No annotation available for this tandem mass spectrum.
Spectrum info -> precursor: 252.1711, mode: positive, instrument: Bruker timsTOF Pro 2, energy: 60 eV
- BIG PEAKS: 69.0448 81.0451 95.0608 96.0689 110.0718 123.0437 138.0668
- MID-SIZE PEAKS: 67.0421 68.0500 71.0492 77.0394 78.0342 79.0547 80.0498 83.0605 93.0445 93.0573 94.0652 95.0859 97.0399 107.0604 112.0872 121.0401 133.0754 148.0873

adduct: [M+H]+
neutral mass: 251.1634
precursor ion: C13H22N3O2+
fragments: 138.0668 C6H8N3O+, 110.0718 C5H8N3+, 96.0689 C5H8N2+, 95.0608 C5H7N2+, 81.0451 C4H5N2+
formula: C13H21N3O2
rdbe: 5
groups: amide; pyrazole
smiles: C1(C(=O)Nc2cn(C)nc2C)CCCOC1CC
